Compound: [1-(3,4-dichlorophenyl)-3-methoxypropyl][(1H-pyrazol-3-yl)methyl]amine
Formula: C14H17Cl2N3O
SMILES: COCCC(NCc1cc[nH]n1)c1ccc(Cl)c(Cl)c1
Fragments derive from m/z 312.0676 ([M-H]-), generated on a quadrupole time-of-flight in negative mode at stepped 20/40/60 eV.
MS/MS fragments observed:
Tall (above 30% of base peak): 81.046 312.068. Medium (5-30%): 92.026 134.072 144.961 166.101 280.040. Short (below 5%): 107.061.
Collision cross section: 174.0
